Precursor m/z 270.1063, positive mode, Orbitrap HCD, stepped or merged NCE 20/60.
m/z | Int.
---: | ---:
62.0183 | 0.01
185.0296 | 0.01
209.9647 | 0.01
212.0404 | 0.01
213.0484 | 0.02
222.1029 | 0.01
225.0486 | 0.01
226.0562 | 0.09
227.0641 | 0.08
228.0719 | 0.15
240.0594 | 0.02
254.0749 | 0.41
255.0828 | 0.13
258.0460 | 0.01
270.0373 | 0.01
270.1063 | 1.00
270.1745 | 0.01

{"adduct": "[M]+", "formula": "C15H16N3S+", "neutral_losses": "CH3 (a methyl radical) to 255.0828", "smiles": "CNc1ccc2nc3ccc(=[N+](C)C)cc-3sc2c1"}
